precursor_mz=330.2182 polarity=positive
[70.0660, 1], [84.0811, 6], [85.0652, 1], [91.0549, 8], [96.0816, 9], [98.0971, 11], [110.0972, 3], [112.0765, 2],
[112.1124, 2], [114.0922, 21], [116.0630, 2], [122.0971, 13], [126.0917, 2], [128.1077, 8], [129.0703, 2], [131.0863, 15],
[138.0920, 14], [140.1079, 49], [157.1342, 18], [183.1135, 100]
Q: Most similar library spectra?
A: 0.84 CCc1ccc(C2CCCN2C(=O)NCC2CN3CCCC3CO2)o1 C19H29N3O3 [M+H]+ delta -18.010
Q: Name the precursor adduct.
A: [M+H]+
Q: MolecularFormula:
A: C19H27N3O2
Q: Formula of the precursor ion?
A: C19H28N3O2+
Q: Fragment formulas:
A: 183.1135 C9H15N2O2+, 140.1079 C8H14NO+, 114.0922 C6H12NO+
Q: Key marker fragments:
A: 91.0549 = benzyl/tropylium
Q: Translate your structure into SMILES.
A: O=C(NCC1CN2CCCC2CO1)NCC1CC1c1ccccc1
Q: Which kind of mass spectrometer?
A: Bruker timsTOF Pro 2
Q: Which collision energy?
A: 40 eV
Q: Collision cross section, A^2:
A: 171.4
